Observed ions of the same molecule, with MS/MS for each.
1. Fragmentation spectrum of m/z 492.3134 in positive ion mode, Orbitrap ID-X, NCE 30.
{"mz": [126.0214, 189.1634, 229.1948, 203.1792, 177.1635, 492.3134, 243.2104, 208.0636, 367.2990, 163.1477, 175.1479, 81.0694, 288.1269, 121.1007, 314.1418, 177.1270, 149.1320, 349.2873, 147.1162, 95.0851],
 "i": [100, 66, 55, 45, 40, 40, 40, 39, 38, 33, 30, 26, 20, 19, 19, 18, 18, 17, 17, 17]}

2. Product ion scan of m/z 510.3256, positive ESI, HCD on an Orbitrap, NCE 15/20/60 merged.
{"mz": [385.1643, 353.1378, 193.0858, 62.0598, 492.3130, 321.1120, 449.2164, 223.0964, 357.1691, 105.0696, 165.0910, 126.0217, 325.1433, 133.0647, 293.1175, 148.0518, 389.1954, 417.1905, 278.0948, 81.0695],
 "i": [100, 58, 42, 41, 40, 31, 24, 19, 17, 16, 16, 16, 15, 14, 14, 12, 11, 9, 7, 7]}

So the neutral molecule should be 527.3273 from 492.3134 as [M+H-2H2O]+, 527.3289 from 510.3256 as [M+H-H2O]+.
FORMULA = C28H49NO6S
FRAGMENTS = from the [M+H-H2O]+ precursor, 492.3130 C28H46NO4S+, 165.0910 C10H13O2+, 126.0217 C2H8NO3S+, 105.0696 C8H9+, 81.0695 C6H9+
SMILES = CCC1C(O)C2C3CCC(C(C)CCC(=O)NCCS(=O)(=O)O)C3(C)CCC2C2(C)CCC(O)CC12
NAME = Tauro-Obeticholic acid
